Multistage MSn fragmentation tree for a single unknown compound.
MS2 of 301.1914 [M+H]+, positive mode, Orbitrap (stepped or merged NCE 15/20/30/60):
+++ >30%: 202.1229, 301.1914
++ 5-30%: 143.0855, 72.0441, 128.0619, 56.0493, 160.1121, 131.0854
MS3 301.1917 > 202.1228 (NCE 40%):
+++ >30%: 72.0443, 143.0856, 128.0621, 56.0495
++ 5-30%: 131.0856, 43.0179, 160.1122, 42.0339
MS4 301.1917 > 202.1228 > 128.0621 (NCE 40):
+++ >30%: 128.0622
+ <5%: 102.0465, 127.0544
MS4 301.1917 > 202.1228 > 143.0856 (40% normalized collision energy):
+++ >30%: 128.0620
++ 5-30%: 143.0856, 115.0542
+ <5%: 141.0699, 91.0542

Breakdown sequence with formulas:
C18H25N2O2+ -(C5H9NO)-> C13H16NO+ -(C3H8NO)-> C10H8+
C18H25N2O2+ -(C5H9NO)-> C13H16NO+ -(C2H5NO)-> C11H11+
1. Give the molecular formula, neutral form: C18H24N2O2
2. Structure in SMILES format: N(C(=O)C1(c2ccccc2)CCN(C(C)=O)CC1)C1CCC1
